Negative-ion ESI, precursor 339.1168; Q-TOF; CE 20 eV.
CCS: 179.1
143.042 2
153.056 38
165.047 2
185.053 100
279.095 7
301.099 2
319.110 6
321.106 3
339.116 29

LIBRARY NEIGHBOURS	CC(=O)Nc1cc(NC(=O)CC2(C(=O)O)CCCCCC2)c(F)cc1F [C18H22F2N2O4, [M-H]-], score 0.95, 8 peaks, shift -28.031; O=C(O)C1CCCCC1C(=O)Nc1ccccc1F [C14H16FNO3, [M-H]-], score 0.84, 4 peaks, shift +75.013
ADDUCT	[M-H]-
CANDIDATE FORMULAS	C16H18F2N2O4 (+1.8 ppm), C11H19ClF2N6O2 (+4.3 ppm), C7H17F5N8S (+7.0 ppm), C16H19ClF2N4 (-7.5 ppm), C14H17F5N2O2 (+9.0 ppm); 68 CHNOPSFCl formulas within 10 ppm
FORMULA	C16H18F2N2O4
GROUPS	carboxylic acid; amide; benzene ring; aryl fluoride
SMILES	CC(=O)Nc1cc(NC(=O)CC2(C(=O)O)CCCC2)c(F)cc1F
